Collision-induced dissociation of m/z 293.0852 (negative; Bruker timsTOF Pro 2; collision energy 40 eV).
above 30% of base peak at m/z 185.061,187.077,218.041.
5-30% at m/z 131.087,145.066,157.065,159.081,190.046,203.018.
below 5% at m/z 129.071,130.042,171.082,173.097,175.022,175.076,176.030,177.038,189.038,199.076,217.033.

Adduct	[M-H]-
Formula	C15H18O4S
Smiles	CCc1ccc2c(CSCC(O)CO)cc(=O)oc2c1
